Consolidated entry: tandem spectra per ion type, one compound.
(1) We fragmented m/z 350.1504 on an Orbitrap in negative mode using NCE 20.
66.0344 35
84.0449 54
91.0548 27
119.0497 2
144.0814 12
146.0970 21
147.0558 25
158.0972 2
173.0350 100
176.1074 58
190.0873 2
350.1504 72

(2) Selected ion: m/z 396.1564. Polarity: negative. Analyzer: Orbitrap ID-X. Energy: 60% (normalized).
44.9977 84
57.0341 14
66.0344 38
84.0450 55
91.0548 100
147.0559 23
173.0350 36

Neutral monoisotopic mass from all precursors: 351.1577 from 350.1504 as [M-H]-, 351.1582 from 396.1564 as [M+HCOO]-.
Question: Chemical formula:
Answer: C20H21N3O3
Question: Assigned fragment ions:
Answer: from the [M-H]- precursor, 176.1074 C11H14NO-, 173.0350 C9H5N2O2-, 91.0548 C7H7-, 84.0449 C4H6NO-, 66.0344 C4H4N-
Question: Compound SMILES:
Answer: Cc1nc2cc(NC(=O)N3CCOC(Cc4ccccc4)C3)ccc2o1
